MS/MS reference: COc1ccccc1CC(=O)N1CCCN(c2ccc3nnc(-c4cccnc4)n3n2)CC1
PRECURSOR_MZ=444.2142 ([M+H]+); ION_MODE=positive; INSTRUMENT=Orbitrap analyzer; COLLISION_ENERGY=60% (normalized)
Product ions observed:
- 56.0494(38)
- 58.0651(85)
- 65.0385(29)
- 70.0649(30)
- 84.0806(30)
- 91.0541(307)
- 93.0697(153)
- 107.0601(26)
- 109.0646(117)
- 119.0602(86)
- 121.0647(945)
- 150.1023(47)
- 173.0822(29)
- 198.0773(133)
- 225.0884(188)
- 239.1039(376)
- 251.1042(26)
- 253.1194(139)
- 268.1306(89)
- 296.1616(999)
